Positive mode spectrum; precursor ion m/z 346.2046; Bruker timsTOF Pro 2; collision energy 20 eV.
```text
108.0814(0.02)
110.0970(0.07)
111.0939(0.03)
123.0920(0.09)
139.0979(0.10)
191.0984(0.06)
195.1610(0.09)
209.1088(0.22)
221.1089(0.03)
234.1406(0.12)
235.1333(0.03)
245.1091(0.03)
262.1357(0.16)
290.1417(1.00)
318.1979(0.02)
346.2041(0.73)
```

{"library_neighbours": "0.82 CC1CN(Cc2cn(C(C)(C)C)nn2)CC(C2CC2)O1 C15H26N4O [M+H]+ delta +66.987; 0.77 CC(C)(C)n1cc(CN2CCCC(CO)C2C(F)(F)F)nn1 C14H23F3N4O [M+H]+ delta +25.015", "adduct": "[M+H]+", "neutral_mass": "345.1965", "formula": "C18H24FN5O", "precursor_ion": "C18H25FN5O+", "fragments": "290.1417 C14H17FN5O+, 209.1088 C11H14FN2O+, 139.0979 C6H11N4+", "rdbe": "9", "groups": "lactam, tertiary amine, benzene ring, aryl fluoride", "smiles": "CN(Cc1cn(C(C)(C)C)nn1)C1CCN(c2ccccc2F)C1=O"}
